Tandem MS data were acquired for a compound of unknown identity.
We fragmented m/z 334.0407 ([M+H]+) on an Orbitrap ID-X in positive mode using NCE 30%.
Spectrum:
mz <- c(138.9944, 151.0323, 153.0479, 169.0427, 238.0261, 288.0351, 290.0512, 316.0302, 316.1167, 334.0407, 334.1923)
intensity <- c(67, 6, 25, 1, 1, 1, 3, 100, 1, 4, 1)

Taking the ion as [M+H]+, the neutral mass is 334.0407 - 1.0073 = 333.0334 Da.
Elemental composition C15H12ClN3O2S (-1.4 ppm, RDBE 11), picked from 44 formulas within 5 ppm.
Diagnostic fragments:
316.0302 C15H11ClN3OS+, loss of water (H2O)
290.0512 C14H13ClN3S+, loss of CO2
153.0479 C7H9N2S+, loss of C8H4ClNO2
151.0323 C7H7N2S+, loss of C8H6ClNO2
138.9944 C7H4ClO+, loss of C8H9N3OS
Bond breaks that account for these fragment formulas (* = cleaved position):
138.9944 *C(=O)c1ccc(Cl)cc1
Our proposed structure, Cc1nc2scc(C)n2c(=O)c1NC(=O)c1ccc(Cl)cc1, matches the formula C15H12ClN3O2S.
